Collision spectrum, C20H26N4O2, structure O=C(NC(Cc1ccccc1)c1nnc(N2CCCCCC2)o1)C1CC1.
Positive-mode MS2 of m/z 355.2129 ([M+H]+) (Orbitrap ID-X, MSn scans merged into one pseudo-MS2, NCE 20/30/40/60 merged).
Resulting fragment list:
productMz = np.array([51.0229, 55.0542, 77.0385, 103.0541, 120.0806, 143.1178, 168.1131, 270.1598])
y = np.array([37, 69, 45, 100, 84, 53, 71, 42])
label = ["C4H3+", "C4H7+", "C6H5+", "C8H7+", "C8H10N+", "", "C8H14N3O+", "C16H20N3O+"]
